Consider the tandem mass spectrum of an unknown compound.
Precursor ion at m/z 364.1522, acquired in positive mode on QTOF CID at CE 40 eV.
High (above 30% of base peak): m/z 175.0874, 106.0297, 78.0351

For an [M+H]+ ion, the uncharged species has mass 364.1522 - 1.0073 = 363.1449 Da.
Elemental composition C18H17N7O2 (+1.5 ppm, RDBE 14), picked from 79 formulas within 10 ppm.
The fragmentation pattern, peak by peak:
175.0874 C10H11N2O+, loss of C8H7N5O
106.0297 C6H4NO+, loss of C12H14N6O
78.0351 C5H4N+, loss of C13H14N6O2
Answer: (2S)-1-(pyridine-2-carbonyl)-N-[1-(pyrimidin-2-yl)-1H-pyrazol-4-yl]pyrrolidine-2-carboxamide; C18H17N7O2; O=C(Nc1cnn(-c2ncccn2)c1)C1CCCN1C(=O)c1ccccn1
